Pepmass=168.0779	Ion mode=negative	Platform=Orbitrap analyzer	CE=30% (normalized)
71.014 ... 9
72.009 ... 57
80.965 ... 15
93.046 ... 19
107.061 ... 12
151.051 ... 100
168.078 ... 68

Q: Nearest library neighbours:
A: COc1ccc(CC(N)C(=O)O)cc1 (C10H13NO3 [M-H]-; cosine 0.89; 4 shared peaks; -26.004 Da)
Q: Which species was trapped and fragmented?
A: [M-H]-
Q: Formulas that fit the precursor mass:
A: C7H11N3O2 (+0.3 ppm)
Q: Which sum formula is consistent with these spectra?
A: C7H11N3O2
Q: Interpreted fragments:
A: 151.051 C7H7N2O2-; 107.061 C6H7N2-; 93.046 C5H5N2-; 72.009 C2H2NO2-; 71.014 C3H3O2-
